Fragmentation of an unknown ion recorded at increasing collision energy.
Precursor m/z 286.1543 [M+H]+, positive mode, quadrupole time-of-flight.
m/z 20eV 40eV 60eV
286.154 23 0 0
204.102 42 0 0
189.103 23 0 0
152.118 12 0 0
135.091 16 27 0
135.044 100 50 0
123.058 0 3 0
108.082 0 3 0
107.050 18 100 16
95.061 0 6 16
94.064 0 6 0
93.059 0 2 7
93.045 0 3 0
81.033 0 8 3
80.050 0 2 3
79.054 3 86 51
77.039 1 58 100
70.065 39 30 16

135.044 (C8H7O2+) rules the low-energy spectrum, and 77.039 (C6H5+) rules the high-energy one.
Formula: C16H19N3O2
Identify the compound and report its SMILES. Cn1cc(C2CCCN2C(=O)C2CC2c2ccco2)cn1
Library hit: 4-{1-[2-(furan-2-yl)cyclopropanecarbonyl]pyrrolidin-2-yl}-1-methyl-1H-pyrazole
